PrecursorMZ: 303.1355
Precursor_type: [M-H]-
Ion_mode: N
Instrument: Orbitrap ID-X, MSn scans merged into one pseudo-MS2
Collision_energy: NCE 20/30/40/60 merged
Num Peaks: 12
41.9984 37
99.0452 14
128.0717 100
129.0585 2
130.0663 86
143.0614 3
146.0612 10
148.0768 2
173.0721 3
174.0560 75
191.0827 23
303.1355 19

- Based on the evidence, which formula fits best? C16H20N2O4
- Structure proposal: Cc1cccc(C(=O)NCC(=O)NCC2(C(=O)O)CCC2)c1
